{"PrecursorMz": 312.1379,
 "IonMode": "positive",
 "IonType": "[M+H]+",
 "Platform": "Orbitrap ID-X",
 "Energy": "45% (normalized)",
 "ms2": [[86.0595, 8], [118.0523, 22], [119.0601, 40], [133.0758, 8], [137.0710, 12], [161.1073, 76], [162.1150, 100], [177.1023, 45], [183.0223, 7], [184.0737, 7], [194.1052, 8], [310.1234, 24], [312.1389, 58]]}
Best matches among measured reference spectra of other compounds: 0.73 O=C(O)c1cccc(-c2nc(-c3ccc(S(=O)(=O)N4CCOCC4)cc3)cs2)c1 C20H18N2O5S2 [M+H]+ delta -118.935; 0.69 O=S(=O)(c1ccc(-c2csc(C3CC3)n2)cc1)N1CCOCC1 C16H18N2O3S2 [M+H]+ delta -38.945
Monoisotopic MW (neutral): 311.1304
Formulas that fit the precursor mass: C14H21N3O3S (+0.8 ppm), C9H22ClN7OS (+3.6 ppm), C19H18FNO2 (-4.9 ppm); 18 CHNOPSFCl formulas within 5 ppm
Predicted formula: C14H21N3O3S
Composition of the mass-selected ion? C14H22N3O3S+
Index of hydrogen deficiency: 6
Best-matching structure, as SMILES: Nc1cc(S(=O)(=O)N2CCOCC2)ccc1N1CCCC1
